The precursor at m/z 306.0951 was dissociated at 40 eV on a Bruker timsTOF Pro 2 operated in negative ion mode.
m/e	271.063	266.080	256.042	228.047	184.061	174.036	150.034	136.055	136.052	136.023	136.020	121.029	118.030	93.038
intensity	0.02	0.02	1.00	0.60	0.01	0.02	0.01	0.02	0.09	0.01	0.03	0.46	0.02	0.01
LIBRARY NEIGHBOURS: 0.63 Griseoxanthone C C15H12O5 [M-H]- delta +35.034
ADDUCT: [M-H]-
FORMULA: C16H15F2NO3
GROUPS: amide; methoxy; benzene ring; aryl fluoride
SMILES: COc1ccc(CC(=O)Nc2ccc(F)cc2F)cc1OC
